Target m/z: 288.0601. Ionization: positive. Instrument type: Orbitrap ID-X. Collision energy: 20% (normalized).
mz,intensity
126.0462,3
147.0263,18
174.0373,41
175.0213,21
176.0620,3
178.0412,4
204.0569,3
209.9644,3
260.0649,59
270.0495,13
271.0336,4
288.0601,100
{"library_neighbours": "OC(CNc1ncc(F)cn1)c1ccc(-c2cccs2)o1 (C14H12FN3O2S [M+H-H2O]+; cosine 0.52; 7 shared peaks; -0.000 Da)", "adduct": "[M+H-H2O]+", "candidate_formulas": "C14H12FN3O2S (-0.1 ppm), C8H12ClN7O4 (-1.8 ppm), C9H7F4N7O (-4.7 ppm), C10H21Cl2NO3S (+4.8 ppm); 29 CHNOPSFCl formulas within 5 ppm", "formula": "C14H12FN3O2S", "precursor_ion": "C14H11FN3OS+", "fragments": "270.0495 C14H9FN3S+; 260.0649 C13H11FN3S+; 175.0213 C10H7OS+; 174.0373 C10H8NS+; 147.0263 C9H7S+", "smiles": "OC(CNc1ncc(F)cn1)(c1ccoc1)c1cccs1"}
